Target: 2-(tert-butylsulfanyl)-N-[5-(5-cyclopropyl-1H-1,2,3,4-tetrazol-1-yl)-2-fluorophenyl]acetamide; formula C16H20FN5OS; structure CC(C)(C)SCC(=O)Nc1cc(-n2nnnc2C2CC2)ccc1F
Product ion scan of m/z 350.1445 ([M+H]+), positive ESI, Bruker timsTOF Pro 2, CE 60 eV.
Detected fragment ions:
90.034(27) [C6H4N+]; 98.040(88); 105.045(19); 110.041(68) [C6H5FN+]; 122.040(17) [C7H5FN+]; 125.052(90); 145.076(27); 151.053(100); 152.060(21); 164.064(31); 165.069(16); 172.088(37); 175.067(32); 176.070(56); 177.076(59); 189.082(17); 190.080(24); 191.086(33); 192.093(58); 251.066(15)
